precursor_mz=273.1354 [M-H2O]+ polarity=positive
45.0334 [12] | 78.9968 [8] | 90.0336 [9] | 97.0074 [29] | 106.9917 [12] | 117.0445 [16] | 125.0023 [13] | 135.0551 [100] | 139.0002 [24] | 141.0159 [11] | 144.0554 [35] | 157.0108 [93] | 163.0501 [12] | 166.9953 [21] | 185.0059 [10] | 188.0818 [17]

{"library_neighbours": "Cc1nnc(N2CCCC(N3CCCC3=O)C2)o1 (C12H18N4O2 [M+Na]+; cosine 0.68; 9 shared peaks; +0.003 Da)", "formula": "C16H21NO4", "rdbe": "7", "instrument": "Orbitrap ID-X", "collision_energy": "NCE 60"}
